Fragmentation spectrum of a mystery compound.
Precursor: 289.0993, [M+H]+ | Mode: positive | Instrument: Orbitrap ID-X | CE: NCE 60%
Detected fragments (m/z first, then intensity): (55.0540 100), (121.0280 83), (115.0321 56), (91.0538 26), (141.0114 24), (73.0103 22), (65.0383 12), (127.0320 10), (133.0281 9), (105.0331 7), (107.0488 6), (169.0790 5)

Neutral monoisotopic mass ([M+H]+): 289.0993 - 1.0073 = 288.0920 Da
Neutral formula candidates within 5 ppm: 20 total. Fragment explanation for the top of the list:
C8H13FN8OS +1.1 ppm, 75%
C14H18ClFO3 -2.9 ppm, 68%
C15H16N2O2S -4.3 ppm, 100%
Note: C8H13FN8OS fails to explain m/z 121.0280, but C15H16N2O2S accounts for it as C7H5O2+.
Final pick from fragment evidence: C15H16N2O2S, at -4.3 ppm, RDBE 9.
Peak-by-peak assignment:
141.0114 C5H5N2OS+, loss of C10H12O
133.0281 C8H5O2+, loss of C7H12N2S
121.0280 C7H5O2+, loss of C8H12N2S
115.0321 C4H7N2S+, loss of C11H10O2
107.0488 C7H7O+, loss of C8H10N2OS
105.0331 C7H5O+, loss of C8H12N2OS; benzoyl
91.0538 C7H7+, loss of C8H10N2O2S
65.0383 C5H5+, loss of C10H12N2O2S
55.0540 C4H7+, loss of C11H10N2O2S
In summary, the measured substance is Cc1cnc(NC(=O)c2ccccc2OCC2CC2)s1, of composition C15H16N2O2S.
